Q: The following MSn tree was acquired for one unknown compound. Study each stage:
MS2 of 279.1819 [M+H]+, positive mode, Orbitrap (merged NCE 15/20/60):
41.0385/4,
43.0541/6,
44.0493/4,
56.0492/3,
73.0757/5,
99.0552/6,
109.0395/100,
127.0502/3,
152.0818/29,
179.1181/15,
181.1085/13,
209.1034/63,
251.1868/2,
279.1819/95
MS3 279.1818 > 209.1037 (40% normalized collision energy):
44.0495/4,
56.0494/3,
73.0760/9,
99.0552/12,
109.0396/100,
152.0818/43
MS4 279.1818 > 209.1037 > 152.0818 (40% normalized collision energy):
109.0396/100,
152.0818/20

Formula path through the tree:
C14H23N4O2+ -(C5H10)-> C9H13N4O2+ -(C2H3NO)-> C7H10N3O+
Formula: C14H22N4O2
Smiles: CCC(CC)n1ncc(C(=O)N2CCNC(=O)C2)c1C
